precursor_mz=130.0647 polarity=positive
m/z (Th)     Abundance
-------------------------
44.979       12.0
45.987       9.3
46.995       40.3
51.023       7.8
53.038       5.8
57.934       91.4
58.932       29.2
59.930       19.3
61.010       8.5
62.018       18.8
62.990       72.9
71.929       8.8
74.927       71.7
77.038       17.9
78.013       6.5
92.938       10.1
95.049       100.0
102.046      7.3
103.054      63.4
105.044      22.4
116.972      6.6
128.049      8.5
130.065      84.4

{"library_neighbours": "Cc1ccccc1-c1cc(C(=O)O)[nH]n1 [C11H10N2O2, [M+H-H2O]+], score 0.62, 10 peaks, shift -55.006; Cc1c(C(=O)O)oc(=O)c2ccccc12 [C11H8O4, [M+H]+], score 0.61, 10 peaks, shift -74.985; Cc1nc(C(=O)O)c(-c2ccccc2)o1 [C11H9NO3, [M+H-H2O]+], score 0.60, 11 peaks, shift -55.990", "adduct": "[M+H-2H2O]+", "neutral_mass": "165.0790", "formula": "C9H11NO2", "fragments": "103.054 C8H7+, 77.038 C6H5+, 51.023 C4H3+", "smiles": "O=C(O)c1cc[nH]c1C1CCC1", "instrument": "Orbitrap ID-X", "collision_energy": "NCE 60"}
